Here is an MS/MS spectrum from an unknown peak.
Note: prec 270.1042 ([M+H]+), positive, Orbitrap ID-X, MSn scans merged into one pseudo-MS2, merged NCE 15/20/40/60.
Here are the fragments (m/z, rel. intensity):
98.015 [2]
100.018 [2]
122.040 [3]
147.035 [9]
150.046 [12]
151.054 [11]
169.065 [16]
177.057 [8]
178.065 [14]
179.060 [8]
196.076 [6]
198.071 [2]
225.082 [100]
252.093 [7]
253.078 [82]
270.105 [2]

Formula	C15H12FN3O
Smiles	NC1N=C(c2ccccc2)c2cccc(F)c2NC1=O
